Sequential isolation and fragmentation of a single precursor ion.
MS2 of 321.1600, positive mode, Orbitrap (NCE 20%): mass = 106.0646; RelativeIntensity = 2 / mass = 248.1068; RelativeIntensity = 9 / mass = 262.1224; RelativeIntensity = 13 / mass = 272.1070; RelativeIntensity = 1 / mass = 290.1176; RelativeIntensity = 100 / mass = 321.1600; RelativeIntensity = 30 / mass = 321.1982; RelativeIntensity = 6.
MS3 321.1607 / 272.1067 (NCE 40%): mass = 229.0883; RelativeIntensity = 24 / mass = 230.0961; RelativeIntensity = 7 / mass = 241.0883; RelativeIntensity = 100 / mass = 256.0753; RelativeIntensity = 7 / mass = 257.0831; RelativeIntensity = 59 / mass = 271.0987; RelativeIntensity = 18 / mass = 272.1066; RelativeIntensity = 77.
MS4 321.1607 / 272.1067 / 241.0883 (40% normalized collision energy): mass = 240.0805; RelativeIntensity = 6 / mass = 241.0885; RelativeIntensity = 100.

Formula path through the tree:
C20H21N2O2+, minus CH7NO gives C19H14NO+, minus CH3O gives C18H11N+
Adduct: [M+H]+
Formula: C20H20N2O2
Smiles: COc1cccc(-c2[nH]c3ccccc3c2C2CCC(=O)N2C)c1
